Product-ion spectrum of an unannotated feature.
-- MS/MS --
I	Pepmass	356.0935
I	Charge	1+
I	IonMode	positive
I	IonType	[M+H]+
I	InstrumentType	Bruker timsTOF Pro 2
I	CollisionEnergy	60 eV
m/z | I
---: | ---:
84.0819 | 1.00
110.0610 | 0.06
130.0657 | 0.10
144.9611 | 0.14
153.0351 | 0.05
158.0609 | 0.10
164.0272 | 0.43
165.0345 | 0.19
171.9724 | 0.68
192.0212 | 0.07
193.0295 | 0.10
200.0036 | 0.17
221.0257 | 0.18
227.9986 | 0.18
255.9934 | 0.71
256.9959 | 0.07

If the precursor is [M+H]+, then M = 356.0935 - 1.0073 = 355.0862 Da.
The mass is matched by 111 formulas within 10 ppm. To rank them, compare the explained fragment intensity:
C16H19Cl2N3O2 +2.2 ppm, 66%
C15H19ClN3O3P +2.7 ppm, 66%
C7H14F5N7O2S +3.5 ppm, 66%
C9H12F3N7O5 +2.9 ppm, 54%
C15H13N7O2S +3.0 ppm, 54%
Tied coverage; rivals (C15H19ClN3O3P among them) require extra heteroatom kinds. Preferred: C16H19Cl2N3O2, +2.2 ppm, RDBE 8.
How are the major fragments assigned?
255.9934 C11H8Cl2NO2+, loss of C5H12N2
227.9986 C10H8Cl2NO+, loss of C6H12N2O
200.0036 C9H8Cl2N+, loss of C7H12N2O2
192.0212 C10H7ClNO+, loss of C6H13ClN2O
171.9724 C7H4Cl2N+, loss of C9H16N2O2
164.0272 C9H7ClN+, loss of C7H13ClN2O2
158.0609 C10H8NO+, loss of C6H12Cl2N2O
144.9611 C6H3Cl2+, loss of C10H17N3O2
84.0819 C5H10N+, loss of C11H10Cl2N2O2; tetrahydropyridinium (piperidine type)
Cleavage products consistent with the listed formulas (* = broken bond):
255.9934 *C(=O)C1CCN(c2cc(Cl)ccc2Cl)C1=O
227.9986 *C1CCN(c2cc(Cl)ccc2Cl)C1=O
171.9724 *CN(*)c1cc(Cl)ccc1Cl
144.9611 *c1cc(Cl)ccc1Cl
These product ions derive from C1(C(=O)N2CCCC(N)C2)CCN(c2cc(Cl)ccc2Cl)C1=O, molecular formula C16H19Cl2N3O2.
